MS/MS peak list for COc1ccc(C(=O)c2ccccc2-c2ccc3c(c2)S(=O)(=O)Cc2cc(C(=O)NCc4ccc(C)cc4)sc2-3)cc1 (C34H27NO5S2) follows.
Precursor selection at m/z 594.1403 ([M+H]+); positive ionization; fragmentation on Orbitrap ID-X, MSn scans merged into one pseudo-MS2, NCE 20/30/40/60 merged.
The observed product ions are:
51.0230 ... 17
53.0386 ... 3
65.0386 ... 3 <C5H5+>
77.0386 ... 16 <C6H5+>
79.0542 ... 20 <C6H7+>
95.0492 ... 18 <C6H7O+>
103.0543 ... 10 <C8H7+>
105.0699 ... 100 <C8H9+>
